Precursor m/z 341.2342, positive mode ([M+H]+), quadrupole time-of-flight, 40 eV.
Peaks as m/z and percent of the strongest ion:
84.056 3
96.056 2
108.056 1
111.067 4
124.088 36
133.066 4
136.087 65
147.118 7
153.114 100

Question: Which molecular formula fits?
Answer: C20H28N4O
Question: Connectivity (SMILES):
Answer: CC(C)(C)c1ccc(CCC(=O)NCCc2nncn2C2CC2)cc1
Question: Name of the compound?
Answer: 3-(4-tert-butylphenyl)-N-[2-(4-cyclopropyl-4H-1,2,4-triazol-3-yl)ethyl]propanamide
